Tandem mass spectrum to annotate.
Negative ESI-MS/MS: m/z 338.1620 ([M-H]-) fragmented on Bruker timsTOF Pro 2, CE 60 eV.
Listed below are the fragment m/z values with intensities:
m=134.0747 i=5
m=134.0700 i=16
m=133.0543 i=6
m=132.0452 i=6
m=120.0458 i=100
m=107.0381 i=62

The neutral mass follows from [M-H]- as 338.1620 + 1.0073 = 339.1693 Da.
Neutral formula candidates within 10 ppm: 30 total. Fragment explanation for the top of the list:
C18H21N5O2 -0.7 ppm, 100%
C15H22FN5O3 -4.1 ppm, 100%
C16H26N3O3P -5.6 ppm, 100%
Rather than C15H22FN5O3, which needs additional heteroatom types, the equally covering C18H21N5O2 is selected (-0.7 ppm, RDBE 11).
Assign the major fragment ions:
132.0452 C8H6NO-, loss of C10H14N4O
120.0458 C7H6NO-, loss of C11H14N4O
107.0381 C4H3N4-, loss of C14H17NO2
Match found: C18H21N5O2 / O=C(Nc1cnc(C2CC2)nc1)N1CCN(c2ccc(O)cc2)CC1
